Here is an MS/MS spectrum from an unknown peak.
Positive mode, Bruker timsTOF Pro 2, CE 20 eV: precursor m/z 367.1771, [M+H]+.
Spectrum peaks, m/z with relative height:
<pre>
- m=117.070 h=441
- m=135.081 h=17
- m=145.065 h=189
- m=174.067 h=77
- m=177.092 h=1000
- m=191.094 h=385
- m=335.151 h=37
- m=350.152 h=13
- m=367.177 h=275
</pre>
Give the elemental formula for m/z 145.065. C10H9O+. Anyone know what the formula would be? C20H22N4O3. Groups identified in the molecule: ester, amide, methoxy, primary amine, benzene ring, pyridine, imidazole. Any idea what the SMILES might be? COC(=O)CCC(NC(=O)c1cn2cc(CN)ccc2n1)c1ccccc1.
